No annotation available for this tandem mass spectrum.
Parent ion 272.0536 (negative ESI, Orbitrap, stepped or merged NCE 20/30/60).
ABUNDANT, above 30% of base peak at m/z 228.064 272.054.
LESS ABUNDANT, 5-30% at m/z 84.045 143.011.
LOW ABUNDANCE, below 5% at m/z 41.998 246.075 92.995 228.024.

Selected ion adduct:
[M-H]-
Assigned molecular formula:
C12H10F3NO3
Proposed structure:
O=C(O)c1cc(N2CCCC2=O)cc(C(F)(F)F)c1
